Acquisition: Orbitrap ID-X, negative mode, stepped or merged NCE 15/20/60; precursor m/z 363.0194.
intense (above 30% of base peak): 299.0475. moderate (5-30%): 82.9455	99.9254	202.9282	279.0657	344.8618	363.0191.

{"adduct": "[M-H]-", "formula": "C12H20Cl4N2O2", "class": "Carboxylic acids and derivatives / Carboxylic acid derivatives", "smiles": "C(CCCCCNC(=O)C(Cl)Cl)CCNC(=O)C(Cl)Cl"}
